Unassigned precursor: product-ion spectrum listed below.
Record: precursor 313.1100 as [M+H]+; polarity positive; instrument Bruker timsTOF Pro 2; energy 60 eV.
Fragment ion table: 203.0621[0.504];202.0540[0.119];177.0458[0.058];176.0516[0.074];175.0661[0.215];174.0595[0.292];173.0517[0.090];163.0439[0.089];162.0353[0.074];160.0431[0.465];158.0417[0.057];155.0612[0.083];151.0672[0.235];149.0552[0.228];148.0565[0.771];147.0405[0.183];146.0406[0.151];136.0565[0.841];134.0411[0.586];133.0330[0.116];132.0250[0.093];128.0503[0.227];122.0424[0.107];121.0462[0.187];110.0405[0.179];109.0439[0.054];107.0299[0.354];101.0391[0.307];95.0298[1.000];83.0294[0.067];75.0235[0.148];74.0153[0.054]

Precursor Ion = C16H14FN4O2+
Fragments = 203.0621 C11H8FN2O+, 175.0661 C10H8FN2+, 174.0595 C10H7FN2+, 160.0431 C9H5FN2+, 95.0298 C6H4F+
Formula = C16H13FN4O2
Smiles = Cc1c(C(=O)Nc2cccnc2O)cnn1-c1ccc(F)cc1
